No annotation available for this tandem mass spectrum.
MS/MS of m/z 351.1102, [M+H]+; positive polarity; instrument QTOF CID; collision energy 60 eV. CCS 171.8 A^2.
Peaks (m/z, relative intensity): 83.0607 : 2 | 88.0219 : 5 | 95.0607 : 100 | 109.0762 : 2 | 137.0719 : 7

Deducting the [M+H]+ adduct from the precursor gives 351.1102 - 1.0073 = 350.1029 Da.
Of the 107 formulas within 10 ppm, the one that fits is C13H17F3N4O2S (+1.4 ppm, RDBE 6).
Given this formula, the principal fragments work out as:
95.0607 C5H7N2+, loss of C8H11F3N2O2S
88.0219 C3H6NS+, loss of C10H12F3N3O2
Fragment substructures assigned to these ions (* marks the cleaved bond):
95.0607 *Cc1cnn(C)c1
88.0219 *C1CSCN1*
The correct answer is 3-[3-(1-methyl-1H-pyrazol-4-yl)propanoyl]-N-(2,2,2-trifluoroethyl)-1,3-thiazolidine-4-carboxamide, C13H17F3N4O2S, SMILES Cn1cc(CCC(=O)N2CSCC2C(=O)NCC(F)(F)F)cn1.
